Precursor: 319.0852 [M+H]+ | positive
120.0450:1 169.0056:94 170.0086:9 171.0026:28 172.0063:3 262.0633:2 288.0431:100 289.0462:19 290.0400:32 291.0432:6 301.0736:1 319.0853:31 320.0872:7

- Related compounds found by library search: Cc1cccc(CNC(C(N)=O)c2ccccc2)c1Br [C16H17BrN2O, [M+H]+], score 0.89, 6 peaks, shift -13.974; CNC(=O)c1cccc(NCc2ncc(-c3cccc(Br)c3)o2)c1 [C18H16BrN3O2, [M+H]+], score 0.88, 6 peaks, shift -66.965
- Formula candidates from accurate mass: C12H16FN2O5P (-0.5 ppm), C16H15ClN2O3 (+2.5 ppm), C22H10N2O (-4.4 ppm), C9H9F3N8O2 (-6.7 ppm); 76 CHNOPSFCl formulas within 10 ppm
- Molecular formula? C16H15ClN2O3
- Give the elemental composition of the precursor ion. C16H16ClN2O3+
- Which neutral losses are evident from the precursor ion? CH5N (methylamine) to 288.0431
- What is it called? 5-chloro-2-methoxy-N-[3-(methylcarbamoyl)phenyl]benzamide
- Structure, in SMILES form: CNC(=O)c1cccc(NC(=O)c2cc(Cl)ccc2OC)c1
- Which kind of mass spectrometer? Bruker timsTOF Pro 2
- Collision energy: 20 eV
- CCS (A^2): 179.4
